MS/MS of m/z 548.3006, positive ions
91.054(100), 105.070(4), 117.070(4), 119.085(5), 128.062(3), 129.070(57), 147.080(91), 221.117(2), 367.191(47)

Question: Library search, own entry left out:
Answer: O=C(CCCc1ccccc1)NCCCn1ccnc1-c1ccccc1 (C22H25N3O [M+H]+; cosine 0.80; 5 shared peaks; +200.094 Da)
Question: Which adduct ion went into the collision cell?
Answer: [M+NH4]+
Question: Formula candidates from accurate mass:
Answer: C33H38O6 (-0.1 ppm), C17H40FN10O4PS (-1.6 ppm), C25H41F2N4O2PS (+2.2 ppm), C22H41ClF2N4O6 (-2.8 ppm), C29H34N6O4 (+4.9 ppm); 139 CHNOPSFCl formulas within 5 ppm
Question: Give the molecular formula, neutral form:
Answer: C33H38O6
Question: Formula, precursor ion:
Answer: C33H42NO6+
Question: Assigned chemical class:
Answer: Glycerolipids / Triradylcglycerols
Question: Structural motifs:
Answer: ester, benzene ring
Question: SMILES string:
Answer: c1ccc(CCCC(=O)OCC(COC(=O)CCCc2ccccc2)OC(=O)CCCc2ccccc2)cc1
Question: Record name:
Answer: Glycerol phenylbutyrate
Question: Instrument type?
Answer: Orbitrap ID-X
Question: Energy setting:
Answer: NCE 15/20/60 merged
